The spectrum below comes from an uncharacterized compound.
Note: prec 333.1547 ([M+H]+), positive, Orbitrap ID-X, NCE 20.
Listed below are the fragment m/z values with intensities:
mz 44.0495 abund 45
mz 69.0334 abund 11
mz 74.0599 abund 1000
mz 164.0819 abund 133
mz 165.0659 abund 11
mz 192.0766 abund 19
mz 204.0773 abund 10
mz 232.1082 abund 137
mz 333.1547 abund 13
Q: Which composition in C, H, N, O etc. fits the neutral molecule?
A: C16H20N4O4
Q: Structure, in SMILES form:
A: COCC(N)C(=O)Nc1ccc(OCc2noc(C3CC3)n2)cc1
